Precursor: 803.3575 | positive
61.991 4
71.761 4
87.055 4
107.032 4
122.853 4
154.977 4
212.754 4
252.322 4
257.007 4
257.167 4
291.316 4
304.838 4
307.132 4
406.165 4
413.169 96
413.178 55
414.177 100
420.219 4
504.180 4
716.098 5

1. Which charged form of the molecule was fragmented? [2M+Na]+
2. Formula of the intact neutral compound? C18H26N6O2S
3. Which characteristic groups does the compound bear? lactam; methoxy; pyrazole
4. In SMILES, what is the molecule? COCCN1C(=O)CC(CNc2nc(C3CC3)ns2)C1c1cnn(C)c1C
5. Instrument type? Bruker timsTOF Pro 2
6. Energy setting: 60 eV
7. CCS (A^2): 281.1
